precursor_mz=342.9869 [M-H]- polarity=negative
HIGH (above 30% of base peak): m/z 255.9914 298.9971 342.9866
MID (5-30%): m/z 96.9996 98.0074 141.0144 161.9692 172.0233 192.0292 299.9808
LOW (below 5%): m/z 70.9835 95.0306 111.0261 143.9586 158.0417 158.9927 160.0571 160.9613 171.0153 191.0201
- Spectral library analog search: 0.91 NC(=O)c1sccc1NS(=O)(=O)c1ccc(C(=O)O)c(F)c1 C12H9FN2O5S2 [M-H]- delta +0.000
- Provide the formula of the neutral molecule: C12H9FN2O5S2
- Assigned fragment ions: 299.9808 C11H7FNO4S2-, 298.9971 C11H8FN2O3S2-, 255.9914 C10H7FNO2S2-, 98.0074 C4H4NS-, 96.9996 C4H3NS-
- Identify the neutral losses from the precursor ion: CHNO (isocyanic acid) to 299.9808, CO2 (carbon dioxide) to 298.9971
- Detected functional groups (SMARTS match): carboxylic acid, amide, sulfonamide, benzene ring, thiophene, aryl fluoride
- Compound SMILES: NC(=O)c1sccc1NS(=O)(=O)c1cc(F)cc(C(=O)O)c1
- Instrument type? Bruker timsTOF Pro 2
- CE: 20/40/60 eV combined
- Collision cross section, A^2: 167.3
